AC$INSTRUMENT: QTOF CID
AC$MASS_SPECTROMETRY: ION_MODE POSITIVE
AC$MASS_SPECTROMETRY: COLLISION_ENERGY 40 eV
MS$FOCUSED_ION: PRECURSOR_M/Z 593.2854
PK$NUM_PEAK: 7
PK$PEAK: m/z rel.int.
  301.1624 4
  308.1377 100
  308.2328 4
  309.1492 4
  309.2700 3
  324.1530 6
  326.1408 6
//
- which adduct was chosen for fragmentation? [2M+Na]+
- Give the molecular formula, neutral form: C16H19N3O2
- Main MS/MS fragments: 308.1377 C16H19N3NaO2+
- What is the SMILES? c1(C)ccc2c(CC(=O)N3CC(=O)N(CC)C3)c[nH]c2c1
